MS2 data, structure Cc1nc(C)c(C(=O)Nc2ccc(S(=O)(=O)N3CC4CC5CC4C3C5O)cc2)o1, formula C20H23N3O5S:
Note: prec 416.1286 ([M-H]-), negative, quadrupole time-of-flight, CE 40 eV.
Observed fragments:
ABUNDANT (> 30 %) at m/z 181.9918 [C7H4NO3S-], 416.1296 [C20H22N3O5S-], 214.0751.
LESS ABUNDANT (5–30 %) at m/z 118.0296 [C7H4NO-], 96.0457 [C5H6NO-], 279.0446 [C12H11N2O4S-], 230.0695.
